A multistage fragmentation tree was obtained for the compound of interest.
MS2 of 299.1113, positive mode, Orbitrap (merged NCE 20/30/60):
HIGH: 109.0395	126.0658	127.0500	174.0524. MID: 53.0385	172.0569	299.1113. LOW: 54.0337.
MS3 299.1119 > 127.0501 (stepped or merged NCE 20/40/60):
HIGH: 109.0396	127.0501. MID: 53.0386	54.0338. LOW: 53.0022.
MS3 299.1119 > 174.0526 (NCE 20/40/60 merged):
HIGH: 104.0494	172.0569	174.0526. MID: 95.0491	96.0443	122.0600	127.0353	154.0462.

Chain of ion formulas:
C13H14F3N4O+ -(C5H7N3O)-> C8H7F3N+
Adduct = [M+H]+
Formula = C13H13F3N4O
Smiles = Cc1cc(C(=O)NC(C)c2ccc(C(F)(F)F)nc2)n[nH]1
